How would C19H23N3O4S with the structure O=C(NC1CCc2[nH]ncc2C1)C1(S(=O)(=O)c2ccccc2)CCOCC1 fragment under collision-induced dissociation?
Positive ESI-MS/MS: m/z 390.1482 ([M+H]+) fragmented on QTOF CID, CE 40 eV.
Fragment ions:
30-100%: m/z 121.0763; 218.1291
5-30%: m/z 98.0604; 111.0444; 119.0608; 120.0684; 125.0058; 138.1029; 150.1029; 248.1400
0-5%: m/z 94.0653; 97.0109; 136.0873; 195.0480
Ion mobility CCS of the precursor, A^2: 190.0
